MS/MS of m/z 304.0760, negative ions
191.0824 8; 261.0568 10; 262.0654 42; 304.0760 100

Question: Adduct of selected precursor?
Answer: [M-H]-
Question: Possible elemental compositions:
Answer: C14H15N3O3S (-0.4 ppm), C13H17ClFNO4 (+0.9 ppm), C11H16FN3O4S (-4.2 ppm); 27 CHNOPSFCl formulas within 5 ppm
Question: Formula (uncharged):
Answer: C14H15N3O3S
Question: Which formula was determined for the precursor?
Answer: C14H14N3O3S-
Question: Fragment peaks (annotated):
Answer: 262.0654 C12H12N3O2S-
Question: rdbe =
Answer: 9
Question: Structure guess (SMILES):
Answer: O=C(CSc1ccc(-c2ccco2)nn1)N1CCOCC1
Question: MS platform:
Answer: Orbitrap ID-X
Question: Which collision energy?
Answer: NCE 20%
